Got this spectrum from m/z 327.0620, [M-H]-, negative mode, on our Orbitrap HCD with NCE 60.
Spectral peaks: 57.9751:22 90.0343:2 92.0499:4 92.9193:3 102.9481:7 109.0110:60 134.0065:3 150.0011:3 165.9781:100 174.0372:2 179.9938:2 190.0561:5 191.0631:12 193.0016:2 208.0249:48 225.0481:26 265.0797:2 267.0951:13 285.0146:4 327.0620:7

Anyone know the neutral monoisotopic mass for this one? 328.0704. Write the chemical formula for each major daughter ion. 285.0146 C14H9N2OS2-, 267.0951 C16H15N2S-, 225.0481 C13H9N2S-, 190.0561 C10H10N2S-. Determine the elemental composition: C17H16N2OS2. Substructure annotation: thiol; benzene ring; thiophene; pyrimidine. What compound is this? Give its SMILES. CC1CCc2sc3nc(S)n(-c4ccccc4)c(=O)c3c2C1.
